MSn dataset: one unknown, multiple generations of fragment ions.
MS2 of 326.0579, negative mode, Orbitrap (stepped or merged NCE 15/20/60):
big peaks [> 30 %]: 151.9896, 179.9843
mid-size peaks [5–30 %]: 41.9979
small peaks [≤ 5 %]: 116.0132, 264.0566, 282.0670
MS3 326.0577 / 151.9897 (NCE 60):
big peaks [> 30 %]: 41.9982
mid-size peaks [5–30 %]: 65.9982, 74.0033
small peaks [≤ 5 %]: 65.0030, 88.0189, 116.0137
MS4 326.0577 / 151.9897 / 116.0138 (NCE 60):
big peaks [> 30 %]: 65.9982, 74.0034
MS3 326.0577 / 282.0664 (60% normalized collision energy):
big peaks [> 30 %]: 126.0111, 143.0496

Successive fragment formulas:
C18H13ClNO3-, minus C11H10O2 gives C7H3ClNO-, minus ClH gives C7H2NO-
{"adduct": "[M-H]-", "formula": "C18H14ClNO3", "smiles": "O=C1c2ccccc2CCC1C1(O)C(=O)Nc2ccc(Cl)cc21", "name": "5-chloro-3-hydroxy-3-(1-oxo-1,2,3,4-tetrahydro-2-naphthalenyl)-1,3-dihydro-2H-indol-2-one"}
